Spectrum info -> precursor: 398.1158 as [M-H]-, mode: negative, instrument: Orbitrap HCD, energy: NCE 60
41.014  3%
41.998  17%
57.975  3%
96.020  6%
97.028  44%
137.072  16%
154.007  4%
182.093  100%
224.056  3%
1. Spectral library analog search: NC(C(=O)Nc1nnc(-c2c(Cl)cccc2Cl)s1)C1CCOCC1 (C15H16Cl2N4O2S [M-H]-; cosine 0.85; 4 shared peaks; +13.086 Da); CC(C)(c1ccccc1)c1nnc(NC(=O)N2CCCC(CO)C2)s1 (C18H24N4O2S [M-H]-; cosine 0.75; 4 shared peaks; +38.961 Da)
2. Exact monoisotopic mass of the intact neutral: 399.1228
3. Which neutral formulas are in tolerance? C24H13N7 (-0.4 ppm), C18H20F3N3O2S (+0.6 ppm), C21H22NO5P (-1.2 ppm); 74 CHNOPSFCl formulas within 5 ppm
4. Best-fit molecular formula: C18H20F3N3O2S
5. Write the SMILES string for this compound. FC(F)(F)c1ccc(Cc2cnc(NC(=O)C(N)C3CCOCC3)s2)cc1
